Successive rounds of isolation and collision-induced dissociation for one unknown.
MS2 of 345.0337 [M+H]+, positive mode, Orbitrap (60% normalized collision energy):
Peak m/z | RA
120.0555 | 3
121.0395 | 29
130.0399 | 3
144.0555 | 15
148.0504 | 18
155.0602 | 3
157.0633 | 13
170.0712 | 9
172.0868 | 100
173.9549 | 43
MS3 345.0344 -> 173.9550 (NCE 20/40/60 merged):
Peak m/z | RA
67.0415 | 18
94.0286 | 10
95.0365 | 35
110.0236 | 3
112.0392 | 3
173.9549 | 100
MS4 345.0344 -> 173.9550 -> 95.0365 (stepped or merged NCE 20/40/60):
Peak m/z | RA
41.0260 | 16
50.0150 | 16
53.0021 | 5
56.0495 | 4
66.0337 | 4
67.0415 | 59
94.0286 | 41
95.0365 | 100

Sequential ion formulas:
C15H14BrN4O+ -(C10H9N3)-> C5H5BrNO+ -(Br)-> C5H5NO+
FORMULA	C15H13BrN4O
SMILES	c1cncc(Br)c1OC1CCN(c2cccc(C#N)n2)C1
